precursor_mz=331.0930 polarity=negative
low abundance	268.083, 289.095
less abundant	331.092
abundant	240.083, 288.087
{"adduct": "[M-H]-", "neutral_mass": "332.0995", "candidate_formulas": "C17H17FN2O2S (+2.4 ppm), C9H21FN4O4S2 (+4.4 ppm), C8H16F3N6O3P (+8.8 ppm), C17H14F2N2O3 (+9.1 ppm), C15H16F4N2S (+9.8 ppm); 81 CHNOPSFCl formulas within 10 ppm", "formula": "C17H17FN2O2S", "fragments": "288.087 C16H15FNOS-, 240.083 C15H11FNO-", "smiles": "CSCc1cc(C(=O)NC(C(N)=O)c2ccccc2)ccc1F", "instrument": "Bruker timsTOF Pro 2", "collision_energy": "20 eV", "ccs": "181.5"}
